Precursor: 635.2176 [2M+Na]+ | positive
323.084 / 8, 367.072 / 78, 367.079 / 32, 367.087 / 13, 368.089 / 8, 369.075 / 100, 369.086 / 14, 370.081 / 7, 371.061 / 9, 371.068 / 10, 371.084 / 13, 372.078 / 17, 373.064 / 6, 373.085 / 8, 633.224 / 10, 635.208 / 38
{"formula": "C14H18N4O2S", "precursor_ion": "C28H36N8NaO4S2+", "instrument": "Bruker timsTOF Pro 2", "collision_energy": "20 eV", "ccs": "252.2"}
